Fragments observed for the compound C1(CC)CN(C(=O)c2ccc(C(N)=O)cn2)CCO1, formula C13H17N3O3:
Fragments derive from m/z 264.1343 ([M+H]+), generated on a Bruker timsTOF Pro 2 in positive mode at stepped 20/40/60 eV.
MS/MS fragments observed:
over 30%	78.0342 [C5H4N+], 121.0399 [C6H5N2O+], 192.0772 [C9H10N3O2+], 264.1352 [C13H18N3O3+]
5 to 30%	98.0969 [C6H12N+], 148.0508 [C7H6N3O+], 149.0351 [C7H5N2O2+], 246.1247 [C13H16N3O2+]
Collision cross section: 164.7
